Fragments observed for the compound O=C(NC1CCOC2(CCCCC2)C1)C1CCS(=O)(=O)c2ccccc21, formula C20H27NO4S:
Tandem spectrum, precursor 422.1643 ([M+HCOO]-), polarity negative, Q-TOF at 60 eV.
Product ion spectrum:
63.963 39 O2S-
115.056 75 C9H7-
117.071 620 C9H9-
133.066 30 C9H9O-
181.033 999 C9H9O2S-
Collision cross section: 205.2
